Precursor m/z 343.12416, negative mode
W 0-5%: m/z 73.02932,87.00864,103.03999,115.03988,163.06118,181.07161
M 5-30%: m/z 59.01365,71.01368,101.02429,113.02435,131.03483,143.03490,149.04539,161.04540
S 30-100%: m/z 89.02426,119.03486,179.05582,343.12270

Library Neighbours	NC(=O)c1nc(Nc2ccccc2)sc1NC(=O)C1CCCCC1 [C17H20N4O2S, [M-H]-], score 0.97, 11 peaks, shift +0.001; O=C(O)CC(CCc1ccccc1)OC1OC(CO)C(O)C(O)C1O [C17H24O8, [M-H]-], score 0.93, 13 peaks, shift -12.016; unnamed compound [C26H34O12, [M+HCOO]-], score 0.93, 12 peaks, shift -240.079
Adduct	[M-H]-
Formula	C12H24O11
Fragments	179.05582 C6H11O6-, 161.04540 C6H9O5-, 119.03486 C4H7O4-, 113.02435 C5H5O3-, 101.02429 C4H5O3-, 89.02426 C3H5O3-, 71.01368 C3H3O2-, 59.01365 C2H3O2-
Diagnostic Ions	113.02435 = hexuronic-acid or hexose ring fragment; 59.01365 = acetate or sugar cross-ring ion
Class	Lipids and lipid-like molecules > Fatty Acyls > Fatty acyl glycosides
Np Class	Carbohydrates > Saccharides
Groups	alcohol; glycoside
Smiles	OC1C(OC(C(O)CO)C(O)C(O)CO)OC(CO)C(O)C1O
Reported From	Helianthus annuus
Instrument	Orbitrap ID-X
Collision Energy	NCE 20
